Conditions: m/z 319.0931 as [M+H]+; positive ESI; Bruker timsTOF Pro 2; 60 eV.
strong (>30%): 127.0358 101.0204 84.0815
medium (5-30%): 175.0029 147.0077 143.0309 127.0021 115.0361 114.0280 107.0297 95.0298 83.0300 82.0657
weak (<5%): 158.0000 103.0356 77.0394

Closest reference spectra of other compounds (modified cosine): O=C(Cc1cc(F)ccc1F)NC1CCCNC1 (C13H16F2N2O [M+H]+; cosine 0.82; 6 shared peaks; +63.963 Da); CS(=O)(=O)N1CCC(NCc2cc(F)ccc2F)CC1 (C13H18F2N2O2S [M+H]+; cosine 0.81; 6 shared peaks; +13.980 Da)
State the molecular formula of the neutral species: C13H16F2N2O3S
What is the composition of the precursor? C13H17F2N2O3S+
Putative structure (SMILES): c1(F)cc(C)c(F)cc1S(=O)(=O)NC1CCCCNC1=O
